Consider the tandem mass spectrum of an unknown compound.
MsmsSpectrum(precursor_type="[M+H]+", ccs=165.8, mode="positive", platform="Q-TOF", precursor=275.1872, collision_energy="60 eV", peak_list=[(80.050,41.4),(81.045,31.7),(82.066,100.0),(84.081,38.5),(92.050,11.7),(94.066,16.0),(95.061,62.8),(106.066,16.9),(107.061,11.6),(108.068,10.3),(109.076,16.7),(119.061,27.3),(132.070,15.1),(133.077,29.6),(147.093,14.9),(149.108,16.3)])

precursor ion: C15H23N4O+
fragments: 95.061 C5H7N2+; 82.066 C5H8N+; 80.050 C5H6N+
diagnostic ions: 84.081 = tetrahydropyridinium (piperidine type)
formula: C15H22N4O
rdbe: 7
smiles: CC1(C)Cc2[nH]ncc2CN(C(=O)C23CC2CCN3)C1
name: (1S,5R)-1-{7,7-dimethyl-1H,4H,5H,6H,7H,8H-pyrazolo[4,3-c]azepine-5-carbonyl}-2-azabicyclo[3.1.0]hexane
